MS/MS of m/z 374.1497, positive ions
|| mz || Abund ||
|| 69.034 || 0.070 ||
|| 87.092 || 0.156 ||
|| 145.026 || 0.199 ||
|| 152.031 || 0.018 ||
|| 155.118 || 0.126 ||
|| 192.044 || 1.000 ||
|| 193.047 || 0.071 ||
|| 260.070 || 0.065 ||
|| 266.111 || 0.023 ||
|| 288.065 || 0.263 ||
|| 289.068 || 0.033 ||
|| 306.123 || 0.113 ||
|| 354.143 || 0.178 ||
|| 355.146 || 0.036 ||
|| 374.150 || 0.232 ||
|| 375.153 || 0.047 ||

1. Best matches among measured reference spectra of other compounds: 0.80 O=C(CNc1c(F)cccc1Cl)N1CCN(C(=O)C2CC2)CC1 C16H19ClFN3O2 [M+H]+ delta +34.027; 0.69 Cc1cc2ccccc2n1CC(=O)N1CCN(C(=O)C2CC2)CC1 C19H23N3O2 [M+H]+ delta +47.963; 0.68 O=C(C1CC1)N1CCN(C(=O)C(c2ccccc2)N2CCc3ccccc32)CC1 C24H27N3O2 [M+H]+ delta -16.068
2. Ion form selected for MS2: [M+H]+
3. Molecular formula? C17H19F4N3O2
4. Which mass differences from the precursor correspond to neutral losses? FH (hydrogen fluoride) to 354.143
5. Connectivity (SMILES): O=C(CNc1cc(C(F)(F)F)ccc1F)N1CCN(C(=O)C2CC2)CC1
6. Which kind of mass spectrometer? Bruker timsTOF Pro 2
7. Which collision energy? 20/40/60 eV combined
8. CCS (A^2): 180.4
